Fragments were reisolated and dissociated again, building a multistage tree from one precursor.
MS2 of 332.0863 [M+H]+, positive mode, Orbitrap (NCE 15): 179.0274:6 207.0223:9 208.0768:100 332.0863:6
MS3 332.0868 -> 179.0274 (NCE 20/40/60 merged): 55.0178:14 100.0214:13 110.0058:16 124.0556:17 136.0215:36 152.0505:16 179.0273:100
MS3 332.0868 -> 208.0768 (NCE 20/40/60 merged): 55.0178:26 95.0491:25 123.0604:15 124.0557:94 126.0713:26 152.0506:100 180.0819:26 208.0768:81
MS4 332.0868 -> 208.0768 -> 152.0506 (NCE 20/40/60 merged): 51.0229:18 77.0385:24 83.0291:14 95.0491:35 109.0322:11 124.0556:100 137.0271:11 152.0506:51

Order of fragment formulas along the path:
C16H15FN3O2S+ -(C8H8FNO)-> C8H7N2OS+
FORMULA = C16H14FN3O2S
SMILES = CN(C(=O)CCc1nc(-c2cccs2)no1)c1ccccc1F
